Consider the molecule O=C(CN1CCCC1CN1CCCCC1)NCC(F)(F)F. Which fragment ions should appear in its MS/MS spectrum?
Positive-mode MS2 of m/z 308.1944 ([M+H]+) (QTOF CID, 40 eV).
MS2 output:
**High (> 30 %)** 96.081 [C6H10N+], 223.106 [C9H14F3N2O+]
**Mid (5–30 %)** 112.037 [C3H5F3N+], 169.059 [C5H8F3N2O+]
**Low (≤ 5 %)** 83.073 [C5H9N+], 84.081 [C5H10N+], 112.076 [C6H10NO+], 124.076 [C7H10NO+], 141.064 [C4H8F3N2+], 193.095 [C8H12F3N2+], 195.074 [C7H10F3N2O+]
CCS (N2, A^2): 166.7
